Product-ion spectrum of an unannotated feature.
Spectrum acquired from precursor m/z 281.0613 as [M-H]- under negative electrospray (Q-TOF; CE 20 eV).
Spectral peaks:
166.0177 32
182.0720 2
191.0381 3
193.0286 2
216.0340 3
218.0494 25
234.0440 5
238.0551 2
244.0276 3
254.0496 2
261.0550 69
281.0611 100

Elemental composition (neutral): C12H12ClFN4O. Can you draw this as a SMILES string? Cc1c(Cl)cnc(N2CC(F)CC2C(N)=O)c1C#N.
